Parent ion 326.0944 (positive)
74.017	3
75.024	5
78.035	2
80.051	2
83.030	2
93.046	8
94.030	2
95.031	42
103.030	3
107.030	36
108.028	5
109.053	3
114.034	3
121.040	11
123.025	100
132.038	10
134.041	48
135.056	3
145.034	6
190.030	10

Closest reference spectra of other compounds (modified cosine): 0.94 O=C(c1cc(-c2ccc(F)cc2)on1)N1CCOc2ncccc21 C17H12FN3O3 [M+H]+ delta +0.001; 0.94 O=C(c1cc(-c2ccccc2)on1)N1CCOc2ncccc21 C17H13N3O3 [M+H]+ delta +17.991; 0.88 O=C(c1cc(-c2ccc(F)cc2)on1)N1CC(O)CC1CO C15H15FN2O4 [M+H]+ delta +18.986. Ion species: [M+H]+. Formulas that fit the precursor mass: C17H12FN3O3 (+2.6 ppm), C10H15N9S2 (-6.3 ppm), C14H16FN3O3S (-7.7 ppm), C17H15ClF3N (+8.0 ppm), C12H15N5O4S (+8.1 ppm); 67 CHNOPSFCl formulas within 10 ppm. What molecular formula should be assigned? C17H12FN3O3. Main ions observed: 134.041 C8H5FN+; 121.040 C6H5N2O+; 95.031 C6H4F+. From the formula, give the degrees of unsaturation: 13. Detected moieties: amide, benzene ring, pyridine, aryl fluoride. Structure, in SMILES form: O=C(c1cc(-c2ccccc2F)on1)N1CCOc2ncccc21. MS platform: Bruker timsTOF Pro 2. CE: 60 eV. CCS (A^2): 175.8.
